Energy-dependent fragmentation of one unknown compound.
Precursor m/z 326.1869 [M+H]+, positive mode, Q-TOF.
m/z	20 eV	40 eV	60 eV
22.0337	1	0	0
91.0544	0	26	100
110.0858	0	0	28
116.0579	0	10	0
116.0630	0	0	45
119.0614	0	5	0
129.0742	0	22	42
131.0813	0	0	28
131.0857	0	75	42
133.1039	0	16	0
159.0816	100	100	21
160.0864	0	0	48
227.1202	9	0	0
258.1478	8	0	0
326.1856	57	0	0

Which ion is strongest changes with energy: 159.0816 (C11H11O+) at the low end, 91.0544 (C7H7+) at the high end.
fragments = 160.0864 C9H10N3+, 159.0816 C11H11O+, 133.1039 C10H13+, 131.0857 C10H11+, 116.0630 C9H8+, 110.0858 C6H10N2+, 91.0544 C7H7+
formula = C19H23N3O2
name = 2-[(4R)-4-methoxy-1-(5,6,7,8-tetrahydronaphthalene-1-carbonyl)pyrrolidin-2-yl]-1H-imidazole
smiles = O(C)C1CC(c2ncc[nH]2)N(C(=O)c2cccc3c2CCCC3)C1
